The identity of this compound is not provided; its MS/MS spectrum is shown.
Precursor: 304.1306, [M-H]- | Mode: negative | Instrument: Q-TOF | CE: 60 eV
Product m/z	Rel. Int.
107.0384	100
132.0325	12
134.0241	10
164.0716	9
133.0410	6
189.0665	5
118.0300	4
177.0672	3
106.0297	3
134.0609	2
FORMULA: C15H19N3O4
GROUPS: amide, lactam, phenol, benzene ring
NAME: 2-hydroxy-N-(2-oxopiperidin-3-yl)-5-propanamidobenzamide
SMILES: CCC(=O)Nc1ccc(O)c(C(=O)NC2CCCNC2=O)c1
